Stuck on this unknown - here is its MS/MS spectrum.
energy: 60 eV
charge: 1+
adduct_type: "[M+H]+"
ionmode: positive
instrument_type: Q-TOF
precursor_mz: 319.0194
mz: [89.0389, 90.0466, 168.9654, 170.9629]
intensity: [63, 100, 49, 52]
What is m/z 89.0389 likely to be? C7H5+
What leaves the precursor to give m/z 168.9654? C6H6N4O
Top-ranked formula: C13H11BrN4O
Degrees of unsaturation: 10
Identify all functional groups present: benzene ring, pyrazole, pyrimidine, aryl bromide
Please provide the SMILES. Cn1ncc2c(=O)n(Cc3ccccc3Br)cnc21
